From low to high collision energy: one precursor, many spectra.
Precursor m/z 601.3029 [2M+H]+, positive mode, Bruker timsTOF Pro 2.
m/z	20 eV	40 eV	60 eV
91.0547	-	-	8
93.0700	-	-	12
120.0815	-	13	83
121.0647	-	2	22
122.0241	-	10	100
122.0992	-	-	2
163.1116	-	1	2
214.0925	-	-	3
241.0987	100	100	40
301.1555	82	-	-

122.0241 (C6H4NO2+) becomes the base peak at high energy, while 241.0987 (C14H13N2O2+) holds that role at low energy.
Determine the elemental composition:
C17H20N2O3
Give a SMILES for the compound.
CC(C)OCc1ccc(CNC(=O)c2ccc(O)nc2)cc1
Best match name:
6-hydroxy-N-({4-[(propan-2-yloxy)methyl]phenyl}methyl)pyridine-3-carboxamide
